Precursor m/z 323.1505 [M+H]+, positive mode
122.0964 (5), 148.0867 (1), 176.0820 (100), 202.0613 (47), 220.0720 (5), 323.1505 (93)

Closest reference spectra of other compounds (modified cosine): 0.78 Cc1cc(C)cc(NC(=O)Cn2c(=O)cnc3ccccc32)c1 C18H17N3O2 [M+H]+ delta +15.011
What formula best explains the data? C18H18N4O2
Label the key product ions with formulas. 202.0613 C10H8N3O2+, 176.0820 C9H10N3O+, 122.0964 C8H12N+
Groups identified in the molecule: urea, benzene ring, pyridine, pyrimidine
Can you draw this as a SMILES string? Cc1cccc(NC(=O)Nc2c(C)nc3ccccn3c2=O)c1C
Instrument: Orbitrap ID-X
Collision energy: 20% (normalized)
